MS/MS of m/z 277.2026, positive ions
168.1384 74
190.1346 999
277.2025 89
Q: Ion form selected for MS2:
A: [M+H]+
Q: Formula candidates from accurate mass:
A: C15H24N4O (+1.1 ppm), C15H32S2 (+2.8 ppm), C12H25FN4O2 (-3.0 ppm), C14H29ClN2O (-5.5 ppm), C8H21FN10 (+6.7 ppm); 7 CHNOPSFCl formulas within 10 ppm
Q: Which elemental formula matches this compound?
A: C15H24N4O
Q: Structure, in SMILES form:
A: CCCNC(=O)C1(NCc2cncnc2)CCCCC1
Q: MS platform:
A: Bruker timsTOF Pro 2
Q: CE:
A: 20 eV
Q: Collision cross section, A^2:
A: 171.4
